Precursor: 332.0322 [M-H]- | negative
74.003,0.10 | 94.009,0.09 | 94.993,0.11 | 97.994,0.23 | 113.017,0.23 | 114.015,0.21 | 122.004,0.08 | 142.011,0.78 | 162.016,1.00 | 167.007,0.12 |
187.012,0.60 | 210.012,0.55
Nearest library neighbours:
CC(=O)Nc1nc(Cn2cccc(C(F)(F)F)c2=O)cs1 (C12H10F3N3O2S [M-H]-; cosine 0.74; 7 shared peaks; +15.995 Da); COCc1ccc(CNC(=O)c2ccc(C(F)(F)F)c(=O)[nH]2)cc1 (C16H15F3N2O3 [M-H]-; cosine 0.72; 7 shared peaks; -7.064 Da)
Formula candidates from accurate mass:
C12H10F3N3O3S (-0.1 ppm), C17H13ClFNOS (+1.3 ppm), C8H14Cl2FN5O4 (-3.6 ppm), C12H7F4N3O4 (+6.6 ppm), C10H9F6N3OS (+7.3 ppm); 95 CHNOPSFCl formulas within 10 ppm
Suggest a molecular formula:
C12H10F3N3O3S
Note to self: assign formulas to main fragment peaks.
187.012 C7H2F3N2O-; 142.011 C6H2F2NO-; 114.015 C5H2F2N-; 113.017 C4H5N2S-; 97.994 C3H2N2S-
2D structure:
C(O)Cc1csc(NC(=O)c2c[nH]c(=O)c(C(F)(F)F)c2)n1
Instrument:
Bruker timsTOF Pro 2
Collision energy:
60 eV
CCS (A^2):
182.8
